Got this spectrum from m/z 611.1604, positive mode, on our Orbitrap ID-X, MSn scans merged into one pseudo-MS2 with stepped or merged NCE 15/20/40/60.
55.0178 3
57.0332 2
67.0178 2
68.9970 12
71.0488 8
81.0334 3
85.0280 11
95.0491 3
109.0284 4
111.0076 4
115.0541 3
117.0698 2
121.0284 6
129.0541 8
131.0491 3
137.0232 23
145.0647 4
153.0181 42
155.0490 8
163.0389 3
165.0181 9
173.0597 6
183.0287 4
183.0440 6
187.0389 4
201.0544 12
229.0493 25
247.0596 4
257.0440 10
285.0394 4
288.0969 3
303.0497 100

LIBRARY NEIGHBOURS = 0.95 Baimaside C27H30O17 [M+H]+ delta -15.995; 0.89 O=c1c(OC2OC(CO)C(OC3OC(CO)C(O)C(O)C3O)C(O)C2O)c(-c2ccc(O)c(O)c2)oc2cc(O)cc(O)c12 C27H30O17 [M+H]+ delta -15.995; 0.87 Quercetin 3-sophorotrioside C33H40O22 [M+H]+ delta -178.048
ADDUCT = [M+H]+
NEUTRAL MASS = 610.1534
FORMULA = C27H30O16
FRAGMENTS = 303.0497 C15H11O7+; 257.0440 C14H9O5+; 165.0181 C8H5O4+; 153.0181 C7H5O4+; 137.0232 C7H5O3+; 85.0280 C4H5O2+; 71.0488 C4H7O+; 68.9970 C3HO2+
DIAGNOSTIC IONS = 153.0181 = flavonoid A-ring RDA ion (1,3A+)
CLASS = Phenylpropanoids and polyketides > Flavonoids > Flavonoid glycosides
NP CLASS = Shikimates and Phenylpropanoids; Flavonoids
GROUPS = phenol; alcohol; glycoside; benzene ring
SMILES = Oc1ccc(-c2oc3cc(O)cc(O)c3c(=O)c2OC2OC(COC3OC(C)C(O)C(O)C3O)C(O)C(O)C2O)cc1O
NAME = RUTIN
REPORTED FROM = Hypericum perforatum, Styphnolobium japonicum, Vitis vinifera and others
